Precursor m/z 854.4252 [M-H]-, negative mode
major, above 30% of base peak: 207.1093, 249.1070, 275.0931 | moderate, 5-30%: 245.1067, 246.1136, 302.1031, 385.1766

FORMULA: C46H52BF2N11O3
PRECURSOR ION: C46H51BF2N11O3-
FRAGMENTS: 245.1067 C13H12BF2N2-
SMILES: Cc1cc(C)n2c1C=C1C=CC(CCC(=O)NCCN3CCN(CC=CC(=O)N4CCCC(n5nc(-c6ccc(Oc7ccccc7)cc6)c6c(N)ncnc65)C4)CC3)=[N+]1[B-]2(F)F
INSTRUMENT: Orbitrap ID-X
COLLISION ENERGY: NCE 60%
